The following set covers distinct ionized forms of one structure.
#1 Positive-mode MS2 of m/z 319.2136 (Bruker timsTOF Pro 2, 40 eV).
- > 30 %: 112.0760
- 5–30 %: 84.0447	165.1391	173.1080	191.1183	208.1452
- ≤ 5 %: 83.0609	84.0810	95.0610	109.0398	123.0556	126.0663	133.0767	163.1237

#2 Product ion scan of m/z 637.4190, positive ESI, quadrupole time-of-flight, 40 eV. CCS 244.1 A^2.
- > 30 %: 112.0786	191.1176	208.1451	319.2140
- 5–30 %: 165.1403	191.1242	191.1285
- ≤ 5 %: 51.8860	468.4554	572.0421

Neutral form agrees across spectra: 318.2063 from 319.2136 as [M+H]+, 318.2059 from 637.4190 as [2M+H]+.
1. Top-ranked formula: C17H26N4O2
2. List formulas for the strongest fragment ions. from the [2M+H]+ precursor, 319.2140 C17H27N4O2+; 208.1451 C11H18N3O+; 191.1285 C10H15N4+; 191.1176 C11H15N2O+; 165.1403 C10H17N2+
3. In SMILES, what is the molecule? CCN1CC(NC(=O)c2cn(C)nc2C2CCCCC2)CC1=O
